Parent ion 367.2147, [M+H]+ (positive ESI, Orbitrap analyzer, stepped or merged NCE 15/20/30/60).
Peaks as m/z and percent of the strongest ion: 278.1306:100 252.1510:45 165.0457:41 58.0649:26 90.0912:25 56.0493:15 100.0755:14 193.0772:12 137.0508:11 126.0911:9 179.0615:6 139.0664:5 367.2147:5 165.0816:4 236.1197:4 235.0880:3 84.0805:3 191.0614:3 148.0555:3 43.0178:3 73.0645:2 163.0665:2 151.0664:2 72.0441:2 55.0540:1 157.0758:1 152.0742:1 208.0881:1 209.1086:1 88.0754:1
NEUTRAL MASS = 366.2067
PRECURSOR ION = C18H28FN4O3+
FRAGMENTS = 278.1306 C14H17FN3O2+, 252.1510 C13H19FN3O+, 165.0457 C8H6FN2O+, 90.0912 C4H12NO+, 58.0649 C3H8N+
FORMULA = C18H27FN4O3
RDBE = 7
GROUPS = amide, alcohol, aniline nitrogen, urea, benzene ring, aryl fluoride
SMILES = CC(=O)N1CCCN(c2ccc(F)cc2NC(=O)NC(C)(C)CO)CC1
